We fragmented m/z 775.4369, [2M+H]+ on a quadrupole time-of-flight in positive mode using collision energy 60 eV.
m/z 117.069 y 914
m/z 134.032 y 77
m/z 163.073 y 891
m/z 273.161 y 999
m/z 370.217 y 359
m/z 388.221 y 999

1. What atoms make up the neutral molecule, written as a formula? C21H29N3O4
2. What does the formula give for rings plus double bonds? 9
3. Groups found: carboxylic acid; amide; urea; benzene ring; piperidine; pyrrolidine
4. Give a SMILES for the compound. Cc1ccc(C(CNC(=O)C2CCN(C(=O)N3CCCC3)CC2)C(=O)O)cc1
5. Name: 2-(4-methylphenyl)-3-{[1-(pyrrolidine-1-carbonyl)piperidin-4-yl]formamido}propanoic acid
